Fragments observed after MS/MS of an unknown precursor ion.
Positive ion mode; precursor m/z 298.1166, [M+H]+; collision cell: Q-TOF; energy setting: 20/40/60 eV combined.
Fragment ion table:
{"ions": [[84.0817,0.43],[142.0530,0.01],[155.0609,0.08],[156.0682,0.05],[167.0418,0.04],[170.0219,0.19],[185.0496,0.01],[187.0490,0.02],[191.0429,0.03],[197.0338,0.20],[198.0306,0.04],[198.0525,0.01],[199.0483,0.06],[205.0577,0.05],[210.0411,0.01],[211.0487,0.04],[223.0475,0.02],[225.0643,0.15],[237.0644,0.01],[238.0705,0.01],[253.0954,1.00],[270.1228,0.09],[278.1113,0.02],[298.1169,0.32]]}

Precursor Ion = C14H15F3N3O+
Neutral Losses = CH3NO (formamide (or NH3 + CO)) to 253.0954
Formula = C14H14F3N3O
Rdbe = 8
Smiles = N#Cc1ccc(NC2CCCCNC2=O)cc1C(F)(F)F
